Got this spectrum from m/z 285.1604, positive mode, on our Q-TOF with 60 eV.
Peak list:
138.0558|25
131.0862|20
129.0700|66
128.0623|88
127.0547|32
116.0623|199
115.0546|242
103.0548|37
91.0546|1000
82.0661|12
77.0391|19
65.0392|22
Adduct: [M+H]+
Formula: C17H20N2O2
Smiles: c1(C(=O)NC2CC(c3ccccc3)C2)ncoc1C(C)C
Name: 5-(propan-2-yl)-N-[(1r,3r)-3-phenylcyclobutyl]-1,3-oxazole-4-carboxamide
